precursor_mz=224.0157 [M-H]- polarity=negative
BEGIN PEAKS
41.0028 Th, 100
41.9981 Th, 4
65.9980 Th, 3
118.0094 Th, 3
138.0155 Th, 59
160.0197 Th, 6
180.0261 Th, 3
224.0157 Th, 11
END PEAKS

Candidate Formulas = C6H4FN7S (-1.4 ppm), C6H12NO4PS (+2.3 ppm), C10H5F2NO3 (-3.4 ppm); 9 CHNOPSFCl formulas within 5 ppm
Formula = C10H5F2NO3
Fragments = 160.0197 C9H3FNO-
Smiles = Fc1ccc(F)c(-c2cc(C(=O)O)on2)c1
Name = 3-(2,5-difluorophenyl)-1,2-oxazole-5-carboxylic acid
Instrument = Orbitrap ID-X
Collision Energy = 20% (normalized)
